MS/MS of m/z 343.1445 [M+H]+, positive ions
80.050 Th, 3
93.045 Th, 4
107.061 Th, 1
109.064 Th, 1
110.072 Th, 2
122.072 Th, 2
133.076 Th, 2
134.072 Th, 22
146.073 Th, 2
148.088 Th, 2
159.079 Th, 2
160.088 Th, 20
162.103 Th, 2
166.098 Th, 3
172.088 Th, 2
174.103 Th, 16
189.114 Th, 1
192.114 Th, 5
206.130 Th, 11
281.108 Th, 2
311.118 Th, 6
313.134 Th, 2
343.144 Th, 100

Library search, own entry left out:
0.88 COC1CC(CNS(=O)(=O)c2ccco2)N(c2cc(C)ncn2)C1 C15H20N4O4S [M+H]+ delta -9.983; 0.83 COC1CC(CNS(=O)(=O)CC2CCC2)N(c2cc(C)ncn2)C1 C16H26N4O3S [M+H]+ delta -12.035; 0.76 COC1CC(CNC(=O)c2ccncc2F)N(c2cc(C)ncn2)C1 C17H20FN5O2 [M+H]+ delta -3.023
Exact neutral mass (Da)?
342.1362
Formula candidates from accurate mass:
C15H23F4O2P (+0.1 ppm), C14H22N4O4S (+3.1 ppm), C17H24FO4P (-7.0 ppm); 64 CHNOPSFCl formulas within 10 ppm
Best-fit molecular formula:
C14H22N4O4S
What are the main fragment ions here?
311.118 C13H19N4O3S+; 206.130 C11H16N3O+; 174.103 C10H12N3+; 160.088 C9H10N3+; 134.072 C7H8N3+
Canonical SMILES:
COC1CC(CNS(=O)(=O)C2COC2)N(c2cc(C)ncn2)C1
MS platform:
Bruker timsTOF Pro 2
Which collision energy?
stepped 20/40/60 eV
CCS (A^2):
175.7
